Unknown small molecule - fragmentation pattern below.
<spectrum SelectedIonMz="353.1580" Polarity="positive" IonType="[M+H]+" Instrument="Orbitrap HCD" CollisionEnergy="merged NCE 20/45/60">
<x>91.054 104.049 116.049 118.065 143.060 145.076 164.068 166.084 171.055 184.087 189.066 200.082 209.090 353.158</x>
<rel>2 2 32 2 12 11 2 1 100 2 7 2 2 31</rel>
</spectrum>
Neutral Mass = 352.1511
Fragments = 171.055 C10H7N2O+; 145.076 C9H9N2+; 143.060 C9H7N2+
Formula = C17H19F3N4O
Groups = amide, tertiary amine, benzene ring, pyrrolidine, imidazole, trifluoromethyl
Smiles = O=C(NCC1CCN(CC(F)(F)F)C1)c1cncn1-c1ccccc1
